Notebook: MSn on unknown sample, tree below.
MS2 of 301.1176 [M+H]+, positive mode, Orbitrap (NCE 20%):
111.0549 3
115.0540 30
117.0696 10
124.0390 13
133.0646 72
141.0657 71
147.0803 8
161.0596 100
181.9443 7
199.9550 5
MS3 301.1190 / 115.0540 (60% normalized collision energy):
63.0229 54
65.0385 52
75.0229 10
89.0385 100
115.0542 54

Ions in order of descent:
C16H17N2O4+, minus C7H10N2O4 gives C9H7+
- What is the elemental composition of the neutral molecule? C16H16N2O4
- Translate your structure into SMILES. Cc1noc(C)c1C(=O)NC1(C(=O)O)CCc2ccccc21
